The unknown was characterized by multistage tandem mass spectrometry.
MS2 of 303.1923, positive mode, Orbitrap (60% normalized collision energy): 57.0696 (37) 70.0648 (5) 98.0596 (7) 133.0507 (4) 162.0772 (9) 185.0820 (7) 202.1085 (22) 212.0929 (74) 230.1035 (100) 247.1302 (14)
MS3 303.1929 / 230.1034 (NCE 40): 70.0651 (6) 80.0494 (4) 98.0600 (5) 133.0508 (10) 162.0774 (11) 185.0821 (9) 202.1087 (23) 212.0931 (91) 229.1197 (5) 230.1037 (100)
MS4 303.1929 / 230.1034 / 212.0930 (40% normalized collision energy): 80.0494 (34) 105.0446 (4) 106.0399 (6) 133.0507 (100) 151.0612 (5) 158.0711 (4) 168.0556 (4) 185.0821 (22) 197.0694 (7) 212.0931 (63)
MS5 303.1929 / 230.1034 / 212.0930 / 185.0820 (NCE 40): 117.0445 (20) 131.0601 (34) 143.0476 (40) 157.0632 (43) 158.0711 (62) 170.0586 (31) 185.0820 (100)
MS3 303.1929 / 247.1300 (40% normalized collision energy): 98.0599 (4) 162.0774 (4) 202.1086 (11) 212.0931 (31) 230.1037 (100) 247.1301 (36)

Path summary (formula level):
C15H23N6O+, minus C4H11N gives C11H12N5O+, minus H2O gives C11H10N5+, minus CHN gives C10H9N4+
C15H23N6O+, minus C4H8 gives C11H15N6O+
Question: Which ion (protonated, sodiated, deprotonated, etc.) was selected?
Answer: [M+H]+
Question: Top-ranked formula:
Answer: C15H22N6O
Question: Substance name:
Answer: N-tert-butyl-1-{1-methyl-1H-pyrazolo[3,4-d]pyrimidin-4-yl}pyrrolidine-3-carboxamide
Question: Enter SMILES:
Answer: Cn1ncc2c(N3CCC(C(=O)NC(C)(C)C)C3)ncnc21
